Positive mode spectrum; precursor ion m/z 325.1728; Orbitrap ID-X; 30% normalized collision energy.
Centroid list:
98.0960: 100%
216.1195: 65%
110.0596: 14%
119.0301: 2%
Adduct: [M+H]+
Top-ranked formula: C17H22F2N2O2
Note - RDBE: 7
Annotated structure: Cc1cnccc1OCC1CCN(C(=O)C2CC(F)(F)C2)CC1
